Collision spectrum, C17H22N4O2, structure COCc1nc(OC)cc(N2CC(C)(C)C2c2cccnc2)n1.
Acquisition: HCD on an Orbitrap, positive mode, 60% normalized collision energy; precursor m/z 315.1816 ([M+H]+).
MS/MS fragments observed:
56.0491=11
68.0365=88
69.0443=51
82.0283=8
86.0595=7
93.0442=23
106.0646=18
107.0472=35
120.0550=9
121.0391=23
134.0958=7
135.0422=100
150.0656=52
168.0763=14
182.0919=52
194.0917=8
